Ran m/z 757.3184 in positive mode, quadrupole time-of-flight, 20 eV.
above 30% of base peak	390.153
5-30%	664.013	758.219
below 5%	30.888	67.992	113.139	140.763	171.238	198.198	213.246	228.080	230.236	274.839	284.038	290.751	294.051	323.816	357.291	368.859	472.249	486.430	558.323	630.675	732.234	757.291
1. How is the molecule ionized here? [2M+Na]+
2. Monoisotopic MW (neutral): 367.1644
3. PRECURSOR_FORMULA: C38H42N10NaO6+
4. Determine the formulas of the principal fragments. 390.153 C19H21N5NaO3+
5. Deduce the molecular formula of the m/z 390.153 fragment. C19H21N5NaO3+
6. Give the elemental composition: C19H21N5O3
7. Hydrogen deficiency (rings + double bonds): 12
8. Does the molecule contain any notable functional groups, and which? amide, methoxy, benzene ring
9. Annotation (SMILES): COc1ccc(C(=O)Nc2cc(-n3cnnn3)ccc2C)c(OC(C)C)c1
